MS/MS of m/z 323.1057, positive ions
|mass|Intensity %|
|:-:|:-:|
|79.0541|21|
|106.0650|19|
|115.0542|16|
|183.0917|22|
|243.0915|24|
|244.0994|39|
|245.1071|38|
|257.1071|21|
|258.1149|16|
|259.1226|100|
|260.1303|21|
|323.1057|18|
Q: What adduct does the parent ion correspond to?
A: [M+H]+
Q: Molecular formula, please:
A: C18H15ClN4
Q: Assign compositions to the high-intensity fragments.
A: 257.1071 C18H13N2+, 244.0994 C17H12N2+, 243.0915 C17H11N2+, 106.0650 C7H8N+, 79.0541 C6H7+
Q: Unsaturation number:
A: 13
Q: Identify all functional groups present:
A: aniline nitrogen, benzene ring, aryl chloride
Q: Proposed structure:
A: Cc1cc2c(cc1Cl)Nc1cc(-c3ccccc3)nnc1N2C
Q: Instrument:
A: Orbitrap ID-X
Q: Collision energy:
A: NCE 60%
